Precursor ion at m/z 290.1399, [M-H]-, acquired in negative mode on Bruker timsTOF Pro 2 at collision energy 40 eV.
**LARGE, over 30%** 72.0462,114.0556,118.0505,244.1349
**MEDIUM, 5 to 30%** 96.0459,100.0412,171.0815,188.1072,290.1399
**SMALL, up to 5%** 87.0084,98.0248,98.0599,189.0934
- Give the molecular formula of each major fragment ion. 244.1349 C15H18NO2-, 118.0505 C4H8NO3-, 114.0556 C5H8NO2-, 100.0412 C4H6NO2-, 72.0462 C3H6NO-
- Loss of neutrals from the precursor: CH2O2 (formic acid (or H2O + CO)) to 244.1349
- Elemental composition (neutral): C16H21NO4
- Suggested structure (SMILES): CC(O)(CNC(=O)CC1CCc2ccccc2C1)C(=O)O
